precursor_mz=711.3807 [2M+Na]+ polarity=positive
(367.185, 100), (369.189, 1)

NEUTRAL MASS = 344.1961
FORMULA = C17H24N6O2
INSTRUMENT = Bruker timsTOF Pro 2
COLLISION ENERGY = 20/40/60 eV combined
CCS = 266.0
